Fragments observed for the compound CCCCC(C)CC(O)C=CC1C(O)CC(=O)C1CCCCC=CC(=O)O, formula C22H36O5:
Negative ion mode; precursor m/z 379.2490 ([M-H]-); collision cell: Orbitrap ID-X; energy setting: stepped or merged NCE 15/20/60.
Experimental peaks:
strong (over 30%) | 343.2265 [C22H31O3-] 299.2370 [C21H31O-] 233.1174 [C14H17O3-] 189.1278 [C13H17O-]
medium (5 to 30%) | 379.2478 [C22H35O5-] 361.2372 [C22H33O4-] 317.2474 [C21H33O2-] 106.0417 [C7H6O-]
